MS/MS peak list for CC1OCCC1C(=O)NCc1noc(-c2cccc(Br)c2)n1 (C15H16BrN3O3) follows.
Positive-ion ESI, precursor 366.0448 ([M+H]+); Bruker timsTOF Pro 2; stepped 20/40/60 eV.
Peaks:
faint (≤ 5 %) | 139.020,236.964 [C9H6BrN2O+]
moderate (5–30 %) | 113.060 [C6H9O2+],154.949 [C6H4Br+],279.971 [C10H7BrN3O2+],322.019 [C13H13BrN3O2+],348.035 [C15H15BrN3O2+]
intense (> 30 %) | 69.034 [C4H5O+],182.943,253.993 [C9H9BrN3O+],366.045 [C15H17BrN3O3+]
CCS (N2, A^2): 180.5
